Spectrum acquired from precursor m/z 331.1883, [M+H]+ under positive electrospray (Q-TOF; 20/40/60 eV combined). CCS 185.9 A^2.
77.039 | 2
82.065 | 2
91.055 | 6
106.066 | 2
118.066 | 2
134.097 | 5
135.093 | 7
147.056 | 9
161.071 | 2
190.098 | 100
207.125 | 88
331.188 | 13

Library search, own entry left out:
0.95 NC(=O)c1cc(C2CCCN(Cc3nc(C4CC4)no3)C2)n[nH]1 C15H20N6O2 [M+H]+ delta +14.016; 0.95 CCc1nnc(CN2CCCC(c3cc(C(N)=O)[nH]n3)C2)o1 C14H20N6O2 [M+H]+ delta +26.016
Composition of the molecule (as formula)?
C16H22N6O2
Inferred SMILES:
O=C(N)c1cc(C2CCCN(Cc3nnc(C4CCC4)o3)C2)n[nH]1
